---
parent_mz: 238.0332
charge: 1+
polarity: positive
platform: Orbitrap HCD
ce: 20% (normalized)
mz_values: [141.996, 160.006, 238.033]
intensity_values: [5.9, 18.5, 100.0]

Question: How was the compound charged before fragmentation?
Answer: [M+H]+
Question: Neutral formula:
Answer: C11H8FNO2S
Question: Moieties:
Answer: carboxylic acid, benzene ring, thiazole, aryl fluoride
Question: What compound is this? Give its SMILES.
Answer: O=C(O)c1cnc(Cc2ccccc2F)s1
